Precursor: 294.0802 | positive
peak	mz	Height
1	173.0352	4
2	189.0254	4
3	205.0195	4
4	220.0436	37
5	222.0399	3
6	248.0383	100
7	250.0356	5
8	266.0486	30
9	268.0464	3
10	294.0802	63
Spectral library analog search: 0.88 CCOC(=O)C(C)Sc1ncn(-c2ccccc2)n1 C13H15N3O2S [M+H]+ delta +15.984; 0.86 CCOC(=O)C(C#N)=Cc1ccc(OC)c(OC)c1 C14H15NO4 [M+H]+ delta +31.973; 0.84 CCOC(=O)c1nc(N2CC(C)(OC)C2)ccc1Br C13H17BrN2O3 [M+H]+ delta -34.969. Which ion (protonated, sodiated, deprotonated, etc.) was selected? [M+H]+. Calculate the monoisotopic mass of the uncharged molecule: 293.0722. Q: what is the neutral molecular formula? C14H15NO4S. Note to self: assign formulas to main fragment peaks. 266.0486 C12H12NO4S+; 248.0383 C12H10NO3S+; 220.0436 C11H10NO2S+. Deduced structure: CCOC(=O)c1nc(-c2ccc(OC)c(OC)c2)cs1. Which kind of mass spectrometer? Bruker timsTOF Pro 2. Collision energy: 20 eV. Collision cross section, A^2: 168.1.
